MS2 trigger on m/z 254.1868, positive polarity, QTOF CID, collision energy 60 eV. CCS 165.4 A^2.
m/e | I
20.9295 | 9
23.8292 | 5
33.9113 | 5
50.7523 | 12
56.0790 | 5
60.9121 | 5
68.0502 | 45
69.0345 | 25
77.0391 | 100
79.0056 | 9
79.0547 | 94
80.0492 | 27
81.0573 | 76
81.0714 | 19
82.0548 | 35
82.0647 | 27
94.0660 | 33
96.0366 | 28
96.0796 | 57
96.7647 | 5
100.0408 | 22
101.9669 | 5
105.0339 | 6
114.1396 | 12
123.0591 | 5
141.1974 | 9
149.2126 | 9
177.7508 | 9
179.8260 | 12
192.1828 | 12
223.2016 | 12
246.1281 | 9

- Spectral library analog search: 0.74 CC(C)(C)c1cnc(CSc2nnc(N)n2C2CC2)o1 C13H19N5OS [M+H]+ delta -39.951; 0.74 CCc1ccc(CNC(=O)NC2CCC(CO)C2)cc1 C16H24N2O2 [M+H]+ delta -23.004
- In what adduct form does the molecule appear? [M+H]+
- Candidate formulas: C13H23N3O2 (+2.0 ppm), C10H24FN3O3 (-2.6 ppm), C8H24ClN7 (+5.3 ppm)
- what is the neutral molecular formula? C13H23N3O2
- Can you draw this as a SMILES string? N(C(=O)N1CC(O)(C(C)C)C1)C1CC2(C1)CC2N
